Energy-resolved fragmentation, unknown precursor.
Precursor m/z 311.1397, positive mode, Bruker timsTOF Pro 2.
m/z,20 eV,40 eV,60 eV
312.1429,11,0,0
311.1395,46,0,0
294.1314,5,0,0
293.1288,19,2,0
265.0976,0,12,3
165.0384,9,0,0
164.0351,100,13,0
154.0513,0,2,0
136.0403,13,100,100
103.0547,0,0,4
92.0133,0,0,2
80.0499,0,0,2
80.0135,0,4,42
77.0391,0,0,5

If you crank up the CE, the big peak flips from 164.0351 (C8H6NO3+) to 136.0403 (C7H6NO2+).
Name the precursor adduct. [M+H]+. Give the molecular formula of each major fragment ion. 293.1288 C18H17N2O2+, 265.0976 C16H13N2O2+, 164.0351 C8H6NO3+, 136.0403 C7H6NO2+, 80.0135 C4H2NO+. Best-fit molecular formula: C18H18N2O3. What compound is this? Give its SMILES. O=C(Nc1ccc(C2CCC2)cc1)c1ccc2c(n1)OCCO2.
